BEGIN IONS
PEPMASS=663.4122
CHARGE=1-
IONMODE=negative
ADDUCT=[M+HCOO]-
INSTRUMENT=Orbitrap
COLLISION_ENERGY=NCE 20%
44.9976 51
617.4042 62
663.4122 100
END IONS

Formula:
C36H58O8
Write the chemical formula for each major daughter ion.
617.4042 C36H57O8-; 44.9976 CHO2-
Neutral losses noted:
CH2O2 (formic acid from the adduct) to 617.4042
Classification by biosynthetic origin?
Terpenoids / Triterpenoids
Structural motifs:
alcohol, glycoside
What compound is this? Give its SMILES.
CC1OC(OC2CCC3(C)C(CCC4(C)C3C=CC35OCC6(CCC(C)(C)CC63)C(O)CC45C)C2(C)CO)C(O)C(O)C1O
